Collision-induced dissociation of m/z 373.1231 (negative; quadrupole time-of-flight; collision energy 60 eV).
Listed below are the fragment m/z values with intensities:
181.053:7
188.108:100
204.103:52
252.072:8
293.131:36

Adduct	[M-H]-
Formula	C19H22N2O4S
Smiles	COc1ccccc1NS(=O)(=O)c1ccc(C(=O)N2CCCCC2)cc1
